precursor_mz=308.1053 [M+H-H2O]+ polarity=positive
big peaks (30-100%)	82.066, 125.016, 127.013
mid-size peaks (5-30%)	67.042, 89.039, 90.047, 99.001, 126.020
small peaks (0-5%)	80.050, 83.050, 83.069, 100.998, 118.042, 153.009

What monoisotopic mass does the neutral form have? 325.1081
Which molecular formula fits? C16H20ClNO4
Structurally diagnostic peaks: 125.016 = chlorobenzyl
Give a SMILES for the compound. CCOC1CC(O)(CNC(=O)C2COc3ccc(Cl)cc32)C1
Instrument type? Bruker timsTOF Pro 2
Collision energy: 60 eV
Collision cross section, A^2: 166.6
